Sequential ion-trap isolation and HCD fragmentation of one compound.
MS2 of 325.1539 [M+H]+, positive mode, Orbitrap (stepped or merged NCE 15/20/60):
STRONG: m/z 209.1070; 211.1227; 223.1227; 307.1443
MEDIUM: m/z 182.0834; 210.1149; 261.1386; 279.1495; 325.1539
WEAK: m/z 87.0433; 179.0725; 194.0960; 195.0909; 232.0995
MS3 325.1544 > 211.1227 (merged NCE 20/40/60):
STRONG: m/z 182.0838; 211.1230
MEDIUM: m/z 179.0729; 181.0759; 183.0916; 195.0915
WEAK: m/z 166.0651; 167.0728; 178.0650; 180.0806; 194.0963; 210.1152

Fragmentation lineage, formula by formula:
C19H21N2O3+ -(C5H6O3)-> C14H15N2+
Formula: C19H20N2O3
Smiles: N(C(=O)CCCC(=O)O)c1ccc2c(c1)c1ccccc1n2CC
Name: 5-[(9-ethyl-9H-carbazol-3-yl)amino]-5-oxopentanoic acid
